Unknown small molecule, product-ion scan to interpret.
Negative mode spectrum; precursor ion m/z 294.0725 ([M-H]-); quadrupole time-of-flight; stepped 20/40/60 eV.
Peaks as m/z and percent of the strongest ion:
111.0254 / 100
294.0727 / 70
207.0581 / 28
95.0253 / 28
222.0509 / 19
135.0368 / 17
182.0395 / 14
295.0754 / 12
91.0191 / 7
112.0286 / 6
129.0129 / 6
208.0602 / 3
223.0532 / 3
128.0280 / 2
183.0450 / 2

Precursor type [M-H]-; M(neutral) = 294.0725 + 1.0073 = 295.0798 Da.
Accurate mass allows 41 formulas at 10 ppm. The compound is C13H14FN3O2S (+2.4 ppm, 8 rings plus double bonds).
Peak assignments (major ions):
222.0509 C10H9FN3S-, loss of C3H4O2
182.0395 C7H8N3OS-, loss of C6H5FO
111.0254 C6H4FO-, loss of C7H9N3OS
91.0191 C6H3O-, loss of C7H10FN3OS
Cleavage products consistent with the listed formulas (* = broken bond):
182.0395 *C(C)C(=O)Nc1nnc(CC)s1
111.0254 *Oc1ccc(F)cc1
91.0191 *Oc1ccc(*)cc1
Assigned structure CCc1nnc(NC(=O)C(C)Oc2ccc(F)cc2)s1; molecular formula C13H14FN3O2S.
